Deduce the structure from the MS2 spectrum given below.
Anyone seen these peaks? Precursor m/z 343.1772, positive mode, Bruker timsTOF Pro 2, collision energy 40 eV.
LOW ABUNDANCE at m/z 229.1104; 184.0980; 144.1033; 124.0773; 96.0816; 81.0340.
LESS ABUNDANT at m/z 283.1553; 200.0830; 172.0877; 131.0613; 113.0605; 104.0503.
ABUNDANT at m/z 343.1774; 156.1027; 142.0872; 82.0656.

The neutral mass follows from [M+H]+ as 343.1772 - 1.0073 = 342.1699 Da.
10 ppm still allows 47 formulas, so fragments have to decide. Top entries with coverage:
C18H22N4O3 +2.1 ppm, 100%
C16H27N2O4P -2.7 ppm, 98%
C12H23N8O2P +5.2 ppm, 95%
C11H19FN10O2 +6.7 ppm, 96%
Formula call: C18H22N4O3 | +2.1 ppm | RDBE 10
Can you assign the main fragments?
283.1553 C16H19N4O+, loss of C2H4O2
200.0830 C11H10N3O+, loss of C7H13NO2
184.0980 C9H14NO3+, loss of C9H9N3
172.0877 C10H10N3+, loss of C8H13NO3
156.1027 C8H14NO2+, loss of C10H9N3O
142.0872 C7H12NO2+, loss of C11H11N3O
113.0605 C6H9O2+, loss of C12H14N4O
104.0503 C7H6N+, loss of C11H17N3O3
82.0656 C5H8N+, loss of C13H15N3O3
Formula C18H22N4O3 - structure COC(=O)C1CCN(C(=O)Cn2nc(C)nc2-c2ccccc2)CC1.
